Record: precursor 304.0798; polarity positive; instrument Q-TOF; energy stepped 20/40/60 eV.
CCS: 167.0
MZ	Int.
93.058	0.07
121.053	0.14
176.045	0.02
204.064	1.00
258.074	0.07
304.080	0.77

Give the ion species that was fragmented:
[M+H]+
Write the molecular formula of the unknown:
C13H12F3NO4
What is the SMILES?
C1C(C(=O)O)CC(=O)N1c1ccc(OCC(F)(F)F)cc1
Name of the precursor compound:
5-oxo-1-[4-(2,2,2-trifluoroethoxy)phenyl]pyrrolidine-3-carboxylic acid
